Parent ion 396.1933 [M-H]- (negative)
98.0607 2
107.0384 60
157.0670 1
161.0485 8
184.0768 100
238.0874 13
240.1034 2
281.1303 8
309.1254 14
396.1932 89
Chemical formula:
C22H27N3O4
Annotate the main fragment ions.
309.1254 C18H17N2O3-, 184.0768 C12H10NO-, 107.0384 C6H5NO-
Give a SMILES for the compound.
N(C(=O)C(C)N(C)CC(=O)N1CCOCC1)c1ccc(Oc2ccccc2)cc1
Which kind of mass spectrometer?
Bruker timsTOF Pro 2
CE:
20/40/60 eV combined
Collision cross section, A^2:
204.6
